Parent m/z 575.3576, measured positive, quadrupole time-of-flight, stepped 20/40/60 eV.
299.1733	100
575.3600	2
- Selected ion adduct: [2M+Na]+
- Calc. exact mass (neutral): 276.1838
- Formula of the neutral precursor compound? C16H24N2O2
- Fragment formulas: 299.1733 C16H24N2NaO2+
